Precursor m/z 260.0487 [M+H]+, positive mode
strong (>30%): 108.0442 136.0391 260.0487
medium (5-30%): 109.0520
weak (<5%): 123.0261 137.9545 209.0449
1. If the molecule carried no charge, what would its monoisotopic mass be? 259.0415
2. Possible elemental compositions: C12H9N3O2S (-0.5 ppm), C9H13ClF3NS (+1.9 ppm), C6H12Cl2FN5O (+4.4 ppm); 16 CHNOPSFCl formulas within 5 ppm
3. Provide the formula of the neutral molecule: C12H9N3O2S
4. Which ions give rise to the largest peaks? 109.0520 C6H7NO+, 108.0442 C6H6NO+
5. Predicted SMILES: Cn1c(-c2nc(-c3ccsc3)no2)cccc1=O
6. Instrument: Orbitrap ID-X
7. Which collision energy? NCE 20%
